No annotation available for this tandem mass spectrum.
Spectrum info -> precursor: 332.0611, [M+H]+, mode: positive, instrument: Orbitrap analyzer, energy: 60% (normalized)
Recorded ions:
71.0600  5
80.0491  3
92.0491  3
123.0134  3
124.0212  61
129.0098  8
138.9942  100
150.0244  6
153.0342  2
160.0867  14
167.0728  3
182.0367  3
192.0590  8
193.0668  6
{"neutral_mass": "331.0546", "precursor_ion": "C16H15ClN3OS+", "fragments": "192.0590 C9H10N3S+; 138.9942 C7H4ClO+; 124.0212 C6H6NS+", "formula": "C16H14ClN3OS", "rdbe": "11", "groups": "amide; thioether; benzene ring; pyridine; aryl chloride", "smiles": "c1ccc(CSC2=NCCN2C(=O)c2cccc(Cl)c2)cn1"}
